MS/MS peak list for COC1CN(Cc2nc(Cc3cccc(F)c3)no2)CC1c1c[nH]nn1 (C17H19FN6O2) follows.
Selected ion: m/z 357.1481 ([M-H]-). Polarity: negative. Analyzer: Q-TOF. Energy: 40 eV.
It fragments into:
149.0522 999
120.0577 397
179.0942 319
92.0511 190
145.0524 106
120.0247 65
167.0942 58
119.0626 50
